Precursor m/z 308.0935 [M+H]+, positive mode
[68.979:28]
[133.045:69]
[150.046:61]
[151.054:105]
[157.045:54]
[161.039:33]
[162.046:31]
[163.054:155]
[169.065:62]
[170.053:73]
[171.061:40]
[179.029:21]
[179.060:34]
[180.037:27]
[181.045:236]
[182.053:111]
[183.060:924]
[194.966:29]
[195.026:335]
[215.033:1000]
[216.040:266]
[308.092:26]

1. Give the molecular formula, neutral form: C16H18FNS2
2. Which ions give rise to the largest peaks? 216.040 C13H9FS+, 215.033 C13H8FS+, 195.026 C13H7S+
3. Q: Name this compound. N-(5-fluoro-2-{[4-(methylsulfanyl)phenyl]sulfanyl}benzyl)-N,N-dimethylamine
4. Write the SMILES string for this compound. CSc1ccc(Sc2ccc(F)cc2CN(C)C)cc1
5. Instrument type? Orbitrap ID-X, MSn scans merged into one pseudo-MS2
6. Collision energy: merged NCE 20/30/40/60
